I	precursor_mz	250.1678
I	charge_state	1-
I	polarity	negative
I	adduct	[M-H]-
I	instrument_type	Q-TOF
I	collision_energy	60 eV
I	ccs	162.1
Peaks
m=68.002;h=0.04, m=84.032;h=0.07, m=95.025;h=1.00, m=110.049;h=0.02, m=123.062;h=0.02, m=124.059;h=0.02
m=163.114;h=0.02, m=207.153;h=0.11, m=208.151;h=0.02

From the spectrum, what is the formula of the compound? C12H21N5O. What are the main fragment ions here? 84.032 CH2N5-. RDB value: 5. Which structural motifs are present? amide. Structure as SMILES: CCC(CC1CCCCC1)C(=O)Nc1nnn[nH]1. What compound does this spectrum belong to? 2-(cyclohexylmethyl)-N-(1H-1,2,3,4-tetrazol-5-yl)butanamide.
